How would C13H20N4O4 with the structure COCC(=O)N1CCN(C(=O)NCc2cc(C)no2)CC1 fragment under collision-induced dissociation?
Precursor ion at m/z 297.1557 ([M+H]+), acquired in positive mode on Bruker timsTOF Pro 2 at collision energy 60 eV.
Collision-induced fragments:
moz = np.array([96.0453, 125.0714, 99.0926, 85.0777, 113.0718, 87.0932, 70.0667, 84.0705, 82.0653, 68.0501, 83.0611, 116.0714, 70.0304, 71.0623, 80.0490, 109.0760, 82.0544, 93.0449, 127.0889])
y = np.array([100, 90, 67, 44, 36, 32, 29, 26, 24, 23, 22, 22, 19, 13, 10, 8, 8, 7, 6])
